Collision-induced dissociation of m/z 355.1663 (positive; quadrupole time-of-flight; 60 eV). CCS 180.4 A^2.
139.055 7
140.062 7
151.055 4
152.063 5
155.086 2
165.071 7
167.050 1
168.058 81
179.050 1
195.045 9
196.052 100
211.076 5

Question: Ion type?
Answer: [M+H]+
Question: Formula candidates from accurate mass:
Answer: C16H29F2O2PS (-1.0 ppm), C17H29ClF2OS (-1.5 ppm), C20H22N2O4 (+3.0 ppm), C13H19FN8O3 (+7.4 ppm), C10H24Cl2N10 (+7.8 ppm); 65 CHNOPSFCl formulas within 10 ppm
Question: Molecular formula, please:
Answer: C20H22N2O4
Question: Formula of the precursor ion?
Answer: C20H23N2O4+
Question: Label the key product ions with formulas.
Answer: 211.076 C14H11O2+, 196.052 C13H8O2+, 195.045 C13H7O2+, 168.058 C12H8O+, 165.071 C13H9+, 152.063 C12H8+, 140.062 C11H8+, 139.055 C11H7+
Question: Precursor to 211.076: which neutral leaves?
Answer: C6H12N2O2
Question: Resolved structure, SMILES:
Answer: N1(C(=O)c2ccccc2-c2ccccc2OC)CC(O)C(CC(N)=O)C1
Question: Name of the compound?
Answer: rac-2-[(3R,4S)-4-hydroxy-1-{2'-methoxy-[1,1'-biphenyl]-2-carbonyl}pyrrolidin-3-yl]acetamide
